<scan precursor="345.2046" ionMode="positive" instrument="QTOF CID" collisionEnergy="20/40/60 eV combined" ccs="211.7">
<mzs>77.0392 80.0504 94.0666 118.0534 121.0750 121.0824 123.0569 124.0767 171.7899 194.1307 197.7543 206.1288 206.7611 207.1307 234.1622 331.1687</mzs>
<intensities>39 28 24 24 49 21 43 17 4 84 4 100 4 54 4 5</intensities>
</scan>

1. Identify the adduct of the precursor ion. [M+H]+
2. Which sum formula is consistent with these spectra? C17H24N6O2
3. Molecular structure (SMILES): Cc1[nH]nc(C(=O)NCC2CCC(=O)N(C)C2c2cnn(C)c2)c1C
